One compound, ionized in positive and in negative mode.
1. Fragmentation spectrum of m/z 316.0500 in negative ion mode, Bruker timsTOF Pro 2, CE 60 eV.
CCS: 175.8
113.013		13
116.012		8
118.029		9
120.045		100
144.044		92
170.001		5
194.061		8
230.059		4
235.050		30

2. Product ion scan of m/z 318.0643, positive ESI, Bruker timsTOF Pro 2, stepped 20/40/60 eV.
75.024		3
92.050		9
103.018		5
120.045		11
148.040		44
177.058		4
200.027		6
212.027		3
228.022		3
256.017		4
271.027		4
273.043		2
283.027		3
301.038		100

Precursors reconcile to 317.0573 from 316.0500 as [M-H]-; 317.0570 from 318.0643 as [M+H]+.
Question: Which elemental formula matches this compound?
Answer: C15H12ClN3O3
Question: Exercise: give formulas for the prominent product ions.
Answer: from the [M-H]- precursor, 235.050 C14H7N2O2-, 194.061 C13H8NO-, 120.045 C7H6NO-, 118.029 C7H4NO-
Question: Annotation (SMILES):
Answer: NC(=O)c1cccc(C(=O)Nc2ccc(Cl)c(C(N)=O)c2)c1
